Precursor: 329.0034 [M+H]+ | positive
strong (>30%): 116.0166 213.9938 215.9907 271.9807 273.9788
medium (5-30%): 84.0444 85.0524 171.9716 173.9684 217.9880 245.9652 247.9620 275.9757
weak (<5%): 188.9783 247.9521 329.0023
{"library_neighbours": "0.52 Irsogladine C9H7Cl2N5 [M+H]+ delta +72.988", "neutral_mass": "327.9952", "candidate_formulas": "C11H8ClF3O6 (-0.1 ppm), C12H10Cl2N4OS (+2.7 ppm), C14H8F3O2PS (+8.1 ppm); 108 CHNOPSFCl formulas within 10 ppm", "formula": "C12H10Cl2N4OS", "smiles": "O=C1NCCC1Sc1n[nH]c(-c2cc(Cl)cc(Cl)c2)n1", "instrument": "Bruker timsTOF Pro 2", "collision_energy": "40 eV", "ccs": "172.4"}
